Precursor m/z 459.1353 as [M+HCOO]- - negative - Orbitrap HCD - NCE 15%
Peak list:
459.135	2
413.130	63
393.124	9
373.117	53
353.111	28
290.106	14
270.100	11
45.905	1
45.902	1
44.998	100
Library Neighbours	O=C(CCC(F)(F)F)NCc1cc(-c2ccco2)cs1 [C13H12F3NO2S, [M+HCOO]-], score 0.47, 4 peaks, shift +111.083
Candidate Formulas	C28H18N2O2 (+0.7 ppm), C17H29ClFO6P (-0.8 ppm), C17H20F6N2O3 (-1.7 ppm), C12H26N6O6S2 (+3.8 ppm); 93 CHNOPSFCl formulas within 5 ppm
Formula	C17H20F6N2O3
Precursor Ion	C18H21F6N2O5-
Class	Benzene and substituted derivatives / Benzoic acids and derivatives
Name	flecainide
Smiles	FC(F)(F)COc1ccc(OCC(F)(F)F)c(C(=O)NCC2CCCCN2)c1
